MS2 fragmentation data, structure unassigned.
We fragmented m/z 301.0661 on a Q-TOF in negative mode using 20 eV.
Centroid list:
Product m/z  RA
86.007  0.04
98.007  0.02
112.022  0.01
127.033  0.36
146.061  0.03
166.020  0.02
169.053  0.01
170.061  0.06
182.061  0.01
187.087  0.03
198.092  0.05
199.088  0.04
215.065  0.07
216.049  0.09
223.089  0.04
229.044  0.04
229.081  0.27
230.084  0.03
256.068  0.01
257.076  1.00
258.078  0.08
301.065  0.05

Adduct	[M-H]-
Formula	C15H14N2O3S
Smiles	O=C(O)c1csc(CCNC(=O)C2Cc3ccccc32)n1
